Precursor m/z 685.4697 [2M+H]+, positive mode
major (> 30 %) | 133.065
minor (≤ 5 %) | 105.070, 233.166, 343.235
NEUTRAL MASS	342.2307
FORMULA	C21H30N2O2
PRECURSOR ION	C42H61N4O4+
FRAGMENTS	133.065 C9H9O+, 105.070 C8H9+
GROUPS	amide; benzene ring; piperidine
SMILES	Cc1ccc(C(=O)N2CCC(NC(=O)C3CCCCC3)CC2)c(C)c1
INSTRUMENT	Bruker timsTOF Pro 2
COLLISION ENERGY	60 eV
CCS	286.5
